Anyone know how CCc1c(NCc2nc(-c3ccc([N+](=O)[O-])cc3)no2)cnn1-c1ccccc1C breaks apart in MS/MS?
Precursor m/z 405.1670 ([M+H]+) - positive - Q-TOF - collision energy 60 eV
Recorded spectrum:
ABUNDANT (> 30 %): 91.0547 118.0659 146.0967. LESS ABUNDANT (5–30 %): 80.0505 107.0620 117.0580 143.0686 144.0812 157.0783 182.0835 184.0882 198.1038.
Collision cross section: 203.6
